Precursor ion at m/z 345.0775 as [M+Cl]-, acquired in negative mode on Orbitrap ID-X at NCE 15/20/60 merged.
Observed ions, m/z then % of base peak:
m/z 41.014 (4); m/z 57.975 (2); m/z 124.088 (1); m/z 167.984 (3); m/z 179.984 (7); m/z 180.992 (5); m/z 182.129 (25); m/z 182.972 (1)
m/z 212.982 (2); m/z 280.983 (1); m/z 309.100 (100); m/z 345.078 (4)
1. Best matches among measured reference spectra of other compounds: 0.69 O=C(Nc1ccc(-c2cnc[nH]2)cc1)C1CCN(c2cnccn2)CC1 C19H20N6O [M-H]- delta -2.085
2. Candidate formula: C11H17F3N4OS
3. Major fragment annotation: 309.100 C11H16F3N4OS-, 179.984 C4HF3N3S-, 167.984 C3HF3N3S-
4. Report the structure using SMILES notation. CC1(C)CN(CCNc2nc(C(F)(F)F)ns2)CCO1
